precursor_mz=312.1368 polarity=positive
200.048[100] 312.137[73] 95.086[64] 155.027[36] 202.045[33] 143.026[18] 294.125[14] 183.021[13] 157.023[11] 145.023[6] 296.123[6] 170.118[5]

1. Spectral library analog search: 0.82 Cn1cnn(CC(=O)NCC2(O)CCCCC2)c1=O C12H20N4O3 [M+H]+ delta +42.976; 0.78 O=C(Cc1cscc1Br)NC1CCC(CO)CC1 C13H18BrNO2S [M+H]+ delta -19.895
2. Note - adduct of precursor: [M+H]+
3. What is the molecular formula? C16H22ClNO3
4. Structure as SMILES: Cc1c(Cl)cccc1OCC(=O)NC1CCC(CO)CC1
5. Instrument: Bruker timsTOF Pro 2
6. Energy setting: 20 eV
7. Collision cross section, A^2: 182.4
